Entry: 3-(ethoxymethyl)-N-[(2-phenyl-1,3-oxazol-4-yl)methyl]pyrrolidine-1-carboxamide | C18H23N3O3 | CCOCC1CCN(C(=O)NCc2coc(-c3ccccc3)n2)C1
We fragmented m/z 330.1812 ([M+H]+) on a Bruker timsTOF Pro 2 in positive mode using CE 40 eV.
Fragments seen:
<ms2>
<ion productMz="83.049" int="5" ann="C5H7O+"/>
<ion productMz="84.081" int="28" ann="C5H10N+"/>
<ion productMz="103.055" int="100"/>
<ion productMz="112.076" int="9" ann="C6H10NO+"/>
<ion productMz="128.072" int="9" ann="C6H10NO2+"/>
<ion productMz="130.066" int="38" ann="C9H8N+"/>
<ion productMz="130.123" int="19" ann="C7H16NO+"/>
<ion productMz="158.061" int="49" ann="C10H8NO+"/>
</ms2>
